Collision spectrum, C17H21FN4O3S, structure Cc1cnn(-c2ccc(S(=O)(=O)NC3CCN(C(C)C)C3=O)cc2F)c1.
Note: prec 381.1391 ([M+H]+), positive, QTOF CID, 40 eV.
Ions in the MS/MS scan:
175.0676   999 = C10H8FN2+, 223.0344   774 = C10H8FN2OS+, 191.0623   516, 177.0815   71 = C10H10FN2+, 135.0325   65, 148.0566   63, 225.0336   42, 239.0293   35 = C10H8FN2O2S+, 146.0534   34, 163.0673   28 = C9H8FN2+, 147.0593   25 = C5H11N2OS+, 155.0618   22, 128.0501   20
CCS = 192.7
